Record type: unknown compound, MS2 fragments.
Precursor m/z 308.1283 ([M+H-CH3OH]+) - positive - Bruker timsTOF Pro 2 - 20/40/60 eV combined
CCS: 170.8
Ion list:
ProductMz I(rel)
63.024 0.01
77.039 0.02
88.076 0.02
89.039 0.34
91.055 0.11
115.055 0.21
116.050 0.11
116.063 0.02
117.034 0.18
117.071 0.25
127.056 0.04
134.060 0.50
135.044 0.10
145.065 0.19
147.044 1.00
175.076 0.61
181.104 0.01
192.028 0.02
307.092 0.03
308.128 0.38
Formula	C20H21NO4
Groups	amide; methoxy; benzene ring
Smiles	C1(CNC(=O)c2ccccc2COC)(c2ccc3c(c2)OCO3)CC1
